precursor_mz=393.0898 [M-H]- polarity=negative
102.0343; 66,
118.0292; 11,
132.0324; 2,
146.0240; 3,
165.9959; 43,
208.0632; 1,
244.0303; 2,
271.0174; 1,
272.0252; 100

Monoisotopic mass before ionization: 394.0987
Possible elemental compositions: C21H21ClF2OS (+0.3 ppm), C21H18N2O4S (-4.2 ppm), C19H12F2N6O2 (-4.8 ppm); 95 CHNOPSFCl formulas within 5 ppm
Predicted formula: C21H18N2O4S
Structural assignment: COc1ccc(CN(C2=NS(=O)(=O)c3ccccc32)c2ccc(O)cc2)cc1
Which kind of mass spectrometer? Orbitrap ID-X
CE: NCE 60%
